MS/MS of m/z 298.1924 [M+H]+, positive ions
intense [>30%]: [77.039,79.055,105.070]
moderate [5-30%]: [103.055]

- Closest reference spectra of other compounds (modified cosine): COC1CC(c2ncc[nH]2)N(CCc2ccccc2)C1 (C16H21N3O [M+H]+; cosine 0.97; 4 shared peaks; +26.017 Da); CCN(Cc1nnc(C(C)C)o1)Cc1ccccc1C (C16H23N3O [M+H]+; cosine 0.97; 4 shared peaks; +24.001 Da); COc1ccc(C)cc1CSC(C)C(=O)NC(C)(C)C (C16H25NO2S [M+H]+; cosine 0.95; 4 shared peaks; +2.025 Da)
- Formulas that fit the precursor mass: C18H23N3O (+3.4 ppm), C12H25F2N3O3 (-4.3 ppm), C8H21F2N9O (+4.7 ppm), C14H29ClFNO2 (-6.6 ppm); 14 CHNOPSFCl formulas within 10 ppm
- What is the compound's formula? C18H23N3O
- Rings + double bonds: 9
- Detected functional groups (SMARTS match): nitrile, benzene ring, pyrazole
- Molecular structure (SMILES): Cc1cccc(Cn2nc(C(C)(C)C)c(CCC#N)c2O)c1
- Instrument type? Bruker timsTOF Pro 2
- CE: 60 eV
- CCS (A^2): 174.3
